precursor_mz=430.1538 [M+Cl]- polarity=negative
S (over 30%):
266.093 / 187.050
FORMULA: C22H25N3O4
PRECURSOR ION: C22H25ClN3O4-
FRAGMENTS: 266.093 C15H12N3O2-, 187.050 C10H7N2O2-
GROUPS: amide, benzene ring, pyridine
SMILES: C1(OCC)CC(NC(=O)c2cccc(NC(=O)c3cccnc3)c2)C12CCCO2
INSTRUMENT: Orbitrap ID-X
COLLISION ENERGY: NCE 60
